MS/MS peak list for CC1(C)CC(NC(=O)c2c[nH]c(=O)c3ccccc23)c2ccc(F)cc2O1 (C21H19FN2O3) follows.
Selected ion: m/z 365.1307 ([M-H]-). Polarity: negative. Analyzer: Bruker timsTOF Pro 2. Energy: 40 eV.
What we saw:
strong (>30%): 138.0365 [C7H5FNO-] 144.0462
medium (5-30%): 111.0254 [C6H4FO-] 136.0208 [C7H3FNO-] 266.0625
weak (<5%): 187.0514 [C10H7N2O2-] 309.0682 [C17H10FN2O3-] 365.1308 [C21H18FN2O3-]
